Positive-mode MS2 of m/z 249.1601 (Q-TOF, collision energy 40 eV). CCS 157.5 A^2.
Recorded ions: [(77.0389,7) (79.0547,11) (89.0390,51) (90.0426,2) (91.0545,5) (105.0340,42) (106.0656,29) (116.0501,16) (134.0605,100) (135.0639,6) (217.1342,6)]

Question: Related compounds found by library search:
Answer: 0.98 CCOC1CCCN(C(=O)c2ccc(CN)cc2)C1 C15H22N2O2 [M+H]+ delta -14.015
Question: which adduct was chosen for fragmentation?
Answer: [M+H]+
Question: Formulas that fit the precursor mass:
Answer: C14H20N2O2 (+1.4 ppm), C9H21ClN6 (+4.8 ppm), C12H25O3P (-5.3 ppm), C13H25ClO2 (-6.0 ppm), C7H17FN8O (+7.6 ppm); 7 CHNOPSFCl formulas within 10 ppm
Question: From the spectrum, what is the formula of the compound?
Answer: C14H20N2O2
Question: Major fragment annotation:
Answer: 134.0605 C8H8NO+, 105.0340 C7H5O+, 89.0390 C7H5+
Question: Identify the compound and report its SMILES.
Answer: COCC1CCCN1C(=O)c1ccc(CN)cc1
